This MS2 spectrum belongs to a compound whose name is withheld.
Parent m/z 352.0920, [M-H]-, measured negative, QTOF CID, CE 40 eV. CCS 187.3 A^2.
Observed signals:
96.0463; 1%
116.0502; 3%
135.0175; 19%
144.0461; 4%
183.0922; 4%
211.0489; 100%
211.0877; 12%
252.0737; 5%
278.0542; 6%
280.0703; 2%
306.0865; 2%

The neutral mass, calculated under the [M-H]- assumption, is 352.0920 + 1.0073 = 353.0993 Da.
Of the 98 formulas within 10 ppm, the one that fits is C16H14F3N3O3 (+1.6 ppm, RDBE 10).
Peak-by-peak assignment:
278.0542 C13H7F3N3O-, loss of C3H6O2
252.0737 C12H9F3N3-, loss of C4H4O3
211.0877 C13H11N2O-, loss of C3H2F3NO2
211.0489 C10H6F3N2-, loss of C6H7NO3
135.0175 C4H2F3N2-, loss of C12H11NO3
Hence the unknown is FC(F)(F)c1ccn(-c2ccc(C(=O)N3CCCC3C(=O)O)cc2)n1, corresponding to C16H14F3N3O3.
